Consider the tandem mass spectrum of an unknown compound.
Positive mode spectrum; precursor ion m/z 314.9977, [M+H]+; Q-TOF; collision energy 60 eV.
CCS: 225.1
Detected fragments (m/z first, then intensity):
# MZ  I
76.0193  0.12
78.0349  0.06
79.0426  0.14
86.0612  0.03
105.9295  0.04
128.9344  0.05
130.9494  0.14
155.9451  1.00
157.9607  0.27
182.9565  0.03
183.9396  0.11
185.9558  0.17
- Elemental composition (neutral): C11H11BrN2O4
- Molecular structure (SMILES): O=C(c1cncc(Br)c1)N1CCOC(C(=O)O)C1
